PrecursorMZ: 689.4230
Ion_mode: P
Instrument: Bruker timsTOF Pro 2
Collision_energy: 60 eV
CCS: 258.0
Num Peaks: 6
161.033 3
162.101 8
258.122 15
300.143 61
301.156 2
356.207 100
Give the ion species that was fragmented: [2M+Na]+. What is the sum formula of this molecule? C17H27N5O2. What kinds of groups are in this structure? amide; pyrazole. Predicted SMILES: CC(C)(C)c1cc(NC(=O)CCCc2nc(C(C)(C)C)no2)[nH]n1.
